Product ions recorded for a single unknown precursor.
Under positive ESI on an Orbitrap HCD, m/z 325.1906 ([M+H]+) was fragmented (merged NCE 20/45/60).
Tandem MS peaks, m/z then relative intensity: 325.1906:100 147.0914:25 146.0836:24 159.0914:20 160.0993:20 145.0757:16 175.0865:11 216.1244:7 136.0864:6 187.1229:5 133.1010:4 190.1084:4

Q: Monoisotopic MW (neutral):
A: 324.1838
Q: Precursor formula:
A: C20H25N2O2+
Q: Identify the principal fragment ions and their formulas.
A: 159.0914 C10H11N2+; 147.0914 C9H11N2+; 146.0836 C9H10N2+
Q: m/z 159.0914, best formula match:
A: C10H11N2+
Q: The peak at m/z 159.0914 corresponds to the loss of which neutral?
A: C10H14O2
Q: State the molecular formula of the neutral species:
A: C20H24N2O2
Q: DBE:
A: 10
Q: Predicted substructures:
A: alcohol, benzene ring, imidazole
Q: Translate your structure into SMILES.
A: c1(CC)nc2ccccc2n1CC(O)COc1ccc(C)c(C)c1
